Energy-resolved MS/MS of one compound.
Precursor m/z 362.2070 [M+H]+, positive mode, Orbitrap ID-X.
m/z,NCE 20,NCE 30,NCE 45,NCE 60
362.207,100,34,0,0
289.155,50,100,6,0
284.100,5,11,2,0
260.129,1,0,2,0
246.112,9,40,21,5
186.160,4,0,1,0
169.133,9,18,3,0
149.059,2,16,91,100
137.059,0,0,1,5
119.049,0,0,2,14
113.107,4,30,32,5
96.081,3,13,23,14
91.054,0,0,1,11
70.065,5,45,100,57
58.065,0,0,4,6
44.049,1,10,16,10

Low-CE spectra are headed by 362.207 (C19H28N3O4+); high-CE spectra are headed by 149.059 (C9H9O2+).
{"formula": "C19H27N3O4", "smiles": "CC(C(=O)NC1CCN(CC(=O)N(C)C)CC1)c1ccc2c(c1)OCO2"}
